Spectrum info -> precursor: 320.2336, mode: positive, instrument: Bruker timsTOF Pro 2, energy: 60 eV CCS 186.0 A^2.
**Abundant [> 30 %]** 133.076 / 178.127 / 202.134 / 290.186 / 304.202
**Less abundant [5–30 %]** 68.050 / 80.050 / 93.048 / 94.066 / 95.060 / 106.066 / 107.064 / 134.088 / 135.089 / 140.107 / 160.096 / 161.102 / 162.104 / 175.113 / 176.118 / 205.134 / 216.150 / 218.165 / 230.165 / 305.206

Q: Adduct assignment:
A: [M+H]+
Q: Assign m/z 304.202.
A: C17H26N3O2+
Q: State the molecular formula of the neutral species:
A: C18H29N3O2
Q: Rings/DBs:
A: 6
Q: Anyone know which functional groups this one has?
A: methoxy; aniline nitrogen; pyrrolidine; pyrimidine
Q: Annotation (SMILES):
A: COCc1cc(N2CCC(C3CCOC3)C2)nc(C(C)(C)C)n1
Q: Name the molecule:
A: 2-tert-butyl-4-(methoxymethyl)-6-[3-(oxolan-3-yl)pyrrolidin-1-yl]pyrimidine
